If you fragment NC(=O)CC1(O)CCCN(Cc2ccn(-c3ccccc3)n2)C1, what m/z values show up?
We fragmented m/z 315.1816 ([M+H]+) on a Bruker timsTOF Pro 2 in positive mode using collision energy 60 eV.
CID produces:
+++ over 30%: 77.0386, 116.0498, 117.0576, 130.0656, 157.0768
++ 5 to 30%: 89.0386, 90.0463, 103.0546, 104.0510, 128.0501, 129.0553, 155.0610, 156.0687
+ up to 5%: 128.0620, 140.0496, 142.0527
